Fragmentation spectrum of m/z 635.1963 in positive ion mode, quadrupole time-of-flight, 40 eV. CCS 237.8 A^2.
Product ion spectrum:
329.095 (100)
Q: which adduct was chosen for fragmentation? [2M+Na]+. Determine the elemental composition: C15H18N2O3S.
